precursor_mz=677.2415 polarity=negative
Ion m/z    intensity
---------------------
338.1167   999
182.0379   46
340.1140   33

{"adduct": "[2M-H]-", "formula": "C17H22ClNO4", "precursor_ion": "C34H43Cl2N2O8-", "fragments": "338.1167 C17H21ClNO4-, 182.0379 C9H9ClNO-", "smiles": "Cc1cc(Cl)c(C(=O)NCC(C(=O)O)C2CCOCC2)cc1C", "instrument": "Bruker timsTOF Pro 2", "collision_energy": "40 eV", "ccs": "249.0"}
